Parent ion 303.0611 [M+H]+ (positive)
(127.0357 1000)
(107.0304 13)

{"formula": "C12H12F2N2O3S", "rdbe": "7", "smiles": "CN(Cc1ccc(F)cc1F)S(=O)(=O)Cc1ccon1", "instrument": "Bruker timsTOF Pro 2", "collision_energy": "40 eV", "ccs": "158.0"}
